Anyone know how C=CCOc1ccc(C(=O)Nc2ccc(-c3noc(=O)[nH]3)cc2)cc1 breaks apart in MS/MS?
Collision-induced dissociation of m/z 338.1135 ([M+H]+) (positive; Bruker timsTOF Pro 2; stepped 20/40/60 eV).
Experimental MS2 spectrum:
# major [above 30% of base peak]
161.060, 338.114
# moderate [5-30%]
91.055, 105.070, 119.049, 121.029, 133.065
# minor [below 5%]
77.039, 79.055, 92.026, 93.034, 103.054, 107.049, 115.055, 133.039, 176.046
Collision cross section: 191.5
